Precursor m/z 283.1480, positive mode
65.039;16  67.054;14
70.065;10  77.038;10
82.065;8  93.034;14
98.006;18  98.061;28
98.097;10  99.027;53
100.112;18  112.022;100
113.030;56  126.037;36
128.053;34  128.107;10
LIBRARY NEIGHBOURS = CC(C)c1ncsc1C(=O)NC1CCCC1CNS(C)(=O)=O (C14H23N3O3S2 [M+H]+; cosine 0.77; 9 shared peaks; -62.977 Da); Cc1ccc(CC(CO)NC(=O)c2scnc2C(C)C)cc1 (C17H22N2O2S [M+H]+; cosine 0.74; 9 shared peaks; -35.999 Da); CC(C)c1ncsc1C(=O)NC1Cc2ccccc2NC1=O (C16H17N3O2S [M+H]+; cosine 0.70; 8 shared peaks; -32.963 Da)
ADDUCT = [M+H]+
FORMULA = C14H22N2O2S
SMILES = CC(C)c1ncsc1C(=O)N1CC(C)(C)OCC1C
NAME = (5S)-2,2,5-trimethyl-4-[4-(propan-2-yl)-1,3-thiazole-5-carbonyl]morpholine
INSTRUMENT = Bruker timsTOF Pro 2
COLLISION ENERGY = 60 eV
CCS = 166.6
